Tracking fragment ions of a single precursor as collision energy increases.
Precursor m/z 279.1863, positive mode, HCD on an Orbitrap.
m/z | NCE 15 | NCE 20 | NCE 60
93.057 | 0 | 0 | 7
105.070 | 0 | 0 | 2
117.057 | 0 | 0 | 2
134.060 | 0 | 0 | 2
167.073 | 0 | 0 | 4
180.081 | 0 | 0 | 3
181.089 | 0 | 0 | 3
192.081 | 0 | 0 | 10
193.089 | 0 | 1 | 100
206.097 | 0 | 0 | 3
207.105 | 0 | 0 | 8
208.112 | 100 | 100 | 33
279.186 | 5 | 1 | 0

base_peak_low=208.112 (C15H14N+); base_peak_high=193.089 (C14H11N+)
{"adduct": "[M+H]+", "fragments": "208.112 C15H14N+; 193.089 C14H11N+", "formula": "C19H22N2", "class": "Benzene and substituted derivatives / Styrenes", "name": "triprolidine", "smiles": "Cc1ccc(C(=CCN2CCCC2)c2ccccn2)cc1"}
